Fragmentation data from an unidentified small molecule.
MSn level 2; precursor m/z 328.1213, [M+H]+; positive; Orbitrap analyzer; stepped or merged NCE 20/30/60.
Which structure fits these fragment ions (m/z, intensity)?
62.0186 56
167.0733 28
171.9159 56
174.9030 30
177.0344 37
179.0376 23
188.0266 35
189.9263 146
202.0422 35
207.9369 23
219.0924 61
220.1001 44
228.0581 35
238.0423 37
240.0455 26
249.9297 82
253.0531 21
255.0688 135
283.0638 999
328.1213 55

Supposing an [M+H]+ ion, M works out to 328.1213 - 1.0073 = 327.1140 Da.
Formula: C18H18ClN3O, +0.6 ppm, RDBE 11 (one of 23 candidates at 5 ppm).
Fragment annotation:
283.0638 C16H12ClN2O+, loss of dimethylamine or ethylamine (C2H7N)
255.0688 C15H12ClN2+, loss of C3H7NO
238.0423 C15H9ClN+, loss of C3H10N2O
220.1001 C15H12N2+, loss of C3H7ClNO
219.0924 C15H11N2+, loss of C3H8ClNO
Parts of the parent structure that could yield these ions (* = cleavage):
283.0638 *Cc1cc(Nc2ccnc3cc(Cl)ccc23)ccc1O
255.0688 *c1ccc(Nc2ccnc3cc(Cl)ccc23)cc1*
Compound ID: desethylamodiaquine; molecular formula C18H18ClN3O; SMILES CCNCc1cc(Nc2ccnc3cc(Cl)ccc23)ccc1O
What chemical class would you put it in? Organoheterocyclic compounds > Quinolines and derivatives > Aminoquinolines and derivatives
